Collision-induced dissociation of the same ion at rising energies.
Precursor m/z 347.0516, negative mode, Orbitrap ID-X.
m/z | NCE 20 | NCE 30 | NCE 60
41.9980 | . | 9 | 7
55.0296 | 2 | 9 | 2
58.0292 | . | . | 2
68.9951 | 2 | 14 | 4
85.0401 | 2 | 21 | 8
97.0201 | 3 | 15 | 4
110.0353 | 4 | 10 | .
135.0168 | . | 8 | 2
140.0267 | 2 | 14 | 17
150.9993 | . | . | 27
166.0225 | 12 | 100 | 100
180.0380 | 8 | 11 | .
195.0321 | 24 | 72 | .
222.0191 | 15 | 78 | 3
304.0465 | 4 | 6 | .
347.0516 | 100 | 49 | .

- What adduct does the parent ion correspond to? [M-H]-
- Which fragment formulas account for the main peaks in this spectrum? 140.0267 C5H3FN3O-, 68.9951 CF3-
- From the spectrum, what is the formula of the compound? C13H12ClF3N4O2
- Output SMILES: c1(Cl)cc(NC(=O)Cn2nc(C(F)(F)F)n(C)c2=O)ccc1C
